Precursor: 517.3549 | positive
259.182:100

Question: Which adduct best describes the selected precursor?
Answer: [2M+H]+
Question: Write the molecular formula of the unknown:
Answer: C16H22N2O
Question: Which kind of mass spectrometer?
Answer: Bruker timsTOF Pro 2
Question: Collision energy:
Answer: 20 eV
Question: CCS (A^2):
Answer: 230.6
